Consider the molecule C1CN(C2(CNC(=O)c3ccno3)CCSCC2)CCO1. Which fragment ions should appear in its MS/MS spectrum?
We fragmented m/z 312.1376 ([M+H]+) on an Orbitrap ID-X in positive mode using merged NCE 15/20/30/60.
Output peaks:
intense: 312.138 [C14H22N3O3S+] 113.042 [C6H9S+] 88.075 [C4H10NO+] 79.054. moderate: 225.069 [C10H13N2O2S+] 85.010 [C4H5S+] 70.065 [C4H8N+]. faint: 122.060 [C7H8NO+] 96.008 [C4H2NO2+] 67.054 95.049 [C6H7O+].
